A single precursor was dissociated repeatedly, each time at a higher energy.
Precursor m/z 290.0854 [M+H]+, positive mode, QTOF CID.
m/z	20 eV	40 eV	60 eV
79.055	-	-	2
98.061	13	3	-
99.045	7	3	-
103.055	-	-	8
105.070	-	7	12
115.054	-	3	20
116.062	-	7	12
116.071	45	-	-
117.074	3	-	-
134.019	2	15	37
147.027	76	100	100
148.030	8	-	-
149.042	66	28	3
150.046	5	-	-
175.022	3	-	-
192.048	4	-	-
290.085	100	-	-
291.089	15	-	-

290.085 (C15H16NO3S+) rules the low-energy spectrum, and 147.027 (C9H7S+) rules the high-energy one.
{"formula": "C15H15NO3S", "smiles": "O=C(Cc1csc2ccccc12)NC1CC(C(=O)O)C1"}
